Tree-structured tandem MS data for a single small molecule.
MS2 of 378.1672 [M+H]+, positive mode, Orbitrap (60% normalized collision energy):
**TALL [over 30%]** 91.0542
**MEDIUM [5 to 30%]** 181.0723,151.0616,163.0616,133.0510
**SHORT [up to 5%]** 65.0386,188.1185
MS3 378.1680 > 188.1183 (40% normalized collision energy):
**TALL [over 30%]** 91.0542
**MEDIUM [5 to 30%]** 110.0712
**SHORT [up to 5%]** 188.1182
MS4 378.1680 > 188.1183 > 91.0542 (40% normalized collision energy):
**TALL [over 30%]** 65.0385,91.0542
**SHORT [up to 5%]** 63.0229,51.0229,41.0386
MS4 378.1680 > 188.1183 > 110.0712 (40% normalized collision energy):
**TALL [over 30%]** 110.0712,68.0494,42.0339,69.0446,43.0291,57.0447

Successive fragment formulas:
C19H20N7O2+ -(C8H6N4O2)-> C11H14N3+ -(C4H7N3)-> C7H7+
C19H20N7O2+ -(C8H6N4O2)-> C11H14N3+ -(C6H6)-> C5H8N3+
{"formula": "C19H19N7O2", "smiles": "Cc1cc(NC(=O)Cn2cnc3c(cnn3C)c2=O)n(Cc2ccccc2)n1"}
